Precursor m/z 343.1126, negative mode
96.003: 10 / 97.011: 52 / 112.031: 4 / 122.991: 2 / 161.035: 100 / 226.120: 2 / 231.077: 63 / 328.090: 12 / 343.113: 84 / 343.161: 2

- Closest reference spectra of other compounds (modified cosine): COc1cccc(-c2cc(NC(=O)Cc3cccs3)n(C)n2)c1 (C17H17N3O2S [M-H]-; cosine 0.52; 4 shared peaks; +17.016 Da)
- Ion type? [M-H]-
- Neutral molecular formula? C18H20N2O3S
- State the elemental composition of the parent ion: C18H19N2O3S-
- Best-matching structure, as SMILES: CN1C(=O)C(C)(C)COc2ccc(NC(=O)Cc3cccs3)cc21
- MS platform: Orbitrap ID-X
- Collision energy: NCE 20/30/60 merged
